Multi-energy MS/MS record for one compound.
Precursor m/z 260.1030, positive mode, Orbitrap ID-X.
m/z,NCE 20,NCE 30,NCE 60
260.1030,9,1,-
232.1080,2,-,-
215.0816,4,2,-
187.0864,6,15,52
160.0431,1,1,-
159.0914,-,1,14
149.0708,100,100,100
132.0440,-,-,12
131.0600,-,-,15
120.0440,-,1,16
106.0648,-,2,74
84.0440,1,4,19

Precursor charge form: [M+H]+. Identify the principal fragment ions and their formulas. 187.0864 C11H11N2O+; 159.0914 C10H11N2+; 149.0708 C8H9N2O+; 132.0440 C8H6NO+; 131.0600 C8H7N2+; 120.0440 C7H6NO+; 106.0648 C7H8N+; 84.0440 C4H6NO+. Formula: C13H13N3O3. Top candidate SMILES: Nc1ccc2c(c1)C(=O)N(C1CCC(=O)NC1=O)C2.
